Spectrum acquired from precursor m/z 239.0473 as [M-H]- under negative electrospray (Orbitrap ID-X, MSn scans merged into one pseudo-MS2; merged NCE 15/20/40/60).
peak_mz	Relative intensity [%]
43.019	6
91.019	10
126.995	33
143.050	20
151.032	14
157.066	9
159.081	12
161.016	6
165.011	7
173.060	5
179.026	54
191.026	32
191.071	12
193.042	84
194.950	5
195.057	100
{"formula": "C12H13ClO3", "smiles": "O=C(O)C1(c2ccc(Cl)cc2)CCOCC1"}
